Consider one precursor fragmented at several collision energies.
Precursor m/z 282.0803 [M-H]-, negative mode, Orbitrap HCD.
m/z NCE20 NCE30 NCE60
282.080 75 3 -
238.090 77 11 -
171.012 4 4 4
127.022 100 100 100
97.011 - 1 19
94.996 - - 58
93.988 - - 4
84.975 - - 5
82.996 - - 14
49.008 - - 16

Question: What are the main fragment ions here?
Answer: 238.090 C12H16NO2S-, 127.022 C6H7OS-, 97.011 C5H5S-, 94.996 C5H3S-, 82.996 C4H3S-, 49.008 C4H-
Question: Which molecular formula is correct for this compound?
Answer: C13H17NO4S
Question: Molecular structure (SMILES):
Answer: C1CCC(C(=O)O)CN1C(=O)c1sccc1COC
